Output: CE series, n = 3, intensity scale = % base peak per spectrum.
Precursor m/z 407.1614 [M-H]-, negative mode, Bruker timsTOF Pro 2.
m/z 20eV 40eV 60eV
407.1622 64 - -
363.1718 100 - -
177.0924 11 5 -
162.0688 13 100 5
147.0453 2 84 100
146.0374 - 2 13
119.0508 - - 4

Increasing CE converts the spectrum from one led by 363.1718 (C22H23N2O3-) to one led by 147.0453 (C9H7O2-).
Q: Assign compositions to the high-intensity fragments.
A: 363.1718 C22H23N2O3-; 177.0924 C11H13O2-; 162.0688 C10H10O2-; 147.0453 C9H7O2-; 146.0374 C9H6O2-
Q: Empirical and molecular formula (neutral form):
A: C23H24N2O5
Q: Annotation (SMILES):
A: c12cc(OC)c(OC)cc1CCN(C(=O)c1cccc3c1ccn3C)C2CC(=O)O
Q: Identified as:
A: 2-[6,7-dimethoxy-2-(1-methyl-1H-indole-4-carbonyl)-1,2,3,4-tetrahydroisoquinolin-1-yl]acetic acid
